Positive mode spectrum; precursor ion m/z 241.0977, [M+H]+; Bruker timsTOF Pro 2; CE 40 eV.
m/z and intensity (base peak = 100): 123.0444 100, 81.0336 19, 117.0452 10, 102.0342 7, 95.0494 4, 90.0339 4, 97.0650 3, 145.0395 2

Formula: C14H12N2O2
Smiles: Cc1cc(C(=O)Nc2cccc(C#N)c2)c(C)o1
